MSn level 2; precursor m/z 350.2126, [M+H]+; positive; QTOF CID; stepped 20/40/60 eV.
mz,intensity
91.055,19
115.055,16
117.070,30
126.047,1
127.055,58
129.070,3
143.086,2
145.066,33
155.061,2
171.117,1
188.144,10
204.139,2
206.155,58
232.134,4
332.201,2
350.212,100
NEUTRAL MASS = 349.2042
FRAGMENTS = 232.134 C14H18NO2+, 206.155 C13H20NO+, 188.144 C13H18N+, 145.066 C10H9O+, 127.055 C10H7+, 117.070 C9H9+, 115.055 C9H7+, 91.055 C7H7+
DIAGNOSTIC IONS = 91.055 = benzyl/tropylium
FORMULA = C23H27NO2
SMILES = c1(CC2(CO)CCN(C(=O)C3CC3c3ccccc3)CC2)ccccc1
NAME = {4-benzyl-1-[(1S,2S)-2-phenylcyclopropanecarbonyl]piperidin-4-yl}methanol
